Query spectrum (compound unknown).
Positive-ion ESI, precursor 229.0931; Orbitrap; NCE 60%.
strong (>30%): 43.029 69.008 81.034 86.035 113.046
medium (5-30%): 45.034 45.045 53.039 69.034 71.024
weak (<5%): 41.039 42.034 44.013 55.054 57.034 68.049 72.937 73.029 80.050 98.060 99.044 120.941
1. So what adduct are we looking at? [M+H]+
2. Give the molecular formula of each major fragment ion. 113.046 C3H5N4O+, 81.034 C5H5O+, 69.034 C4H5O+, 53.039 C4H5+, 45.034 C2H5O+
3. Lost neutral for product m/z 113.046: C5H8O3
4. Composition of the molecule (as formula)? C8H12N4O4
5. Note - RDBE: 5
6. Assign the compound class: Triazines / Triazinones
7. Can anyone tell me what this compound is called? Decitabine
8. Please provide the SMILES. Nc1ncn(C2CC(O)C(CO)O2)c(=O)n1
